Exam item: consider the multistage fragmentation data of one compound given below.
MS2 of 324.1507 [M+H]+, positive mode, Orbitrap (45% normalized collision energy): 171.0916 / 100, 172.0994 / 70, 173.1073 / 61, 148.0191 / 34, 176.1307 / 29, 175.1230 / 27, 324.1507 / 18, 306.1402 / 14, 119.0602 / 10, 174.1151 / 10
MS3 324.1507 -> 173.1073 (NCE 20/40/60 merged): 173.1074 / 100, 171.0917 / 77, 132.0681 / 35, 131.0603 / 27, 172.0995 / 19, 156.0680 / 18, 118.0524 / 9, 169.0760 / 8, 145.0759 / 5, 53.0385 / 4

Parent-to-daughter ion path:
C19H19FN3O+ -(C8H6FNO)-> C11H13N2+
1. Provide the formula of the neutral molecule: C19H18FN3O
2. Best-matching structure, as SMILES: N#Cc1ccc(C(=O)Nc2ccccc2N2CCCCC2)c(F)c1
